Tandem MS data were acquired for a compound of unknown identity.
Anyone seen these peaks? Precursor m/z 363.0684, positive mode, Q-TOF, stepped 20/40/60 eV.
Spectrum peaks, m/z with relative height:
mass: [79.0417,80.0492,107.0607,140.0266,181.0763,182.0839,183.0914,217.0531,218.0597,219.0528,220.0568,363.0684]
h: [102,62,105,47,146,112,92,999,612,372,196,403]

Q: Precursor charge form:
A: [M+H]+
Q: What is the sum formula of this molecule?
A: C16H15ClN4O2S
Q: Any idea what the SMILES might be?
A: Cn1cc(S(=O)(=O)N(Cc2cccnc2)c2ccc(Cl)cc2)cn1
